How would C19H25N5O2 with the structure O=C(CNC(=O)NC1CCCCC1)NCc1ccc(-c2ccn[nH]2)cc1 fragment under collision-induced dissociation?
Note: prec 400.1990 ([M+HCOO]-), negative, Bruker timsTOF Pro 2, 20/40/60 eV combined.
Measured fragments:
354.1934:463[C19H24N5O2-] 255.0889:106[C13H11N4O2-] 229.1100:999[C12H13N4O-] 143.0615:76[C9H7N2-] 73.0411:20[C2H5N2O-]
